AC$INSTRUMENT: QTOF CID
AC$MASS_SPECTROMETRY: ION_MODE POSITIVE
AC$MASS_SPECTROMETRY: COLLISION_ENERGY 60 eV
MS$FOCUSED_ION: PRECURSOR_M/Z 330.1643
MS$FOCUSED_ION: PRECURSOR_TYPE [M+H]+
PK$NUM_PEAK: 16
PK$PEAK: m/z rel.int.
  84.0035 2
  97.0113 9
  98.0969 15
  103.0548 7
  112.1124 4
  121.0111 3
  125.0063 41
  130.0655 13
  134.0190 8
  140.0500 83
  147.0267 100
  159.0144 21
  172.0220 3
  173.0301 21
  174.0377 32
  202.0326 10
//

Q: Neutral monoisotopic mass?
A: 329.1562
Q: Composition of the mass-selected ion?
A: C18H24N3OS+
Q: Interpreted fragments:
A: 202.0326 C11H8NOS+; 174.0377 C10H8NS+; 173.0301 C10H7NS+; 159.0144 C9H5NS+; 98.0969 C6H12N+
Q: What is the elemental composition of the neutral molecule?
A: C18H23N3OS
Q: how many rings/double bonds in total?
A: 9
Q: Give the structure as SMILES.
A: CCN1CCC(NC(=O)c2ccc(-c3ccsc3)nc2C)CC1
